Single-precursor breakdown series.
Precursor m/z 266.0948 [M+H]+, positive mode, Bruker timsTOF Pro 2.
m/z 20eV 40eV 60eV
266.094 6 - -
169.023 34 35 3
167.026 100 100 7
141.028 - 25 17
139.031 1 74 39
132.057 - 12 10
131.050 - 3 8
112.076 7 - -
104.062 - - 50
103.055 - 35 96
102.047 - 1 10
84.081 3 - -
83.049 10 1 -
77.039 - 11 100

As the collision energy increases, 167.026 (C9H8ClO+) gives way to 77.039 (C6H5+) as the dominant ion.
Assign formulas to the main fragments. 167.026 C9H8ClO+; 139.031 C8H8Cl+; 104.062 C8H8+; 103.055 C8H7+; 77.039 C6H5+. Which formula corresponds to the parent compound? C14H16ClNO2. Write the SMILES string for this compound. O=C(NCc1cc(Cl)cc2c1OCC2)C1CCC1. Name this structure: N-[(5-chloro-2,3-dihydro-1-benzofuran-7-yl)methyl]cyclobutanecarboxamide.
